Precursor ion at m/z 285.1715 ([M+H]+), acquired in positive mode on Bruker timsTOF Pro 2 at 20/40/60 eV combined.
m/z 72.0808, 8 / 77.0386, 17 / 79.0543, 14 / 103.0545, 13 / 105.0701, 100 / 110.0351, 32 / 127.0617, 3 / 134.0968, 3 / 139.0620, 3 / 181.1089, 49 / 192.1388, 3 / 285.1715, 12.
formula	C16H20N4O
diagnostic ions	77.0386 = phenyl
smiles	CC(c1ccccc1)N(CC1CC1)C(=O)Nc1cn[nH]c1
name	1-(cyclopropylmethyl)-1-(1-phenylethyl)-3-(1H-pyrazol-4-yl)urea
